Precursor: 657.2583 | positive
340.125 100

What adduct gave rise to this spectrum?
[2M+Na]+
Suggest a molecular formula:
C14H18F3N3O2
Which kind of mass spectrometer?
Bruker timsTOF Pro 2
Which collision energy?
stepped 20/40/60 eV
CCS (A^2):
247.5
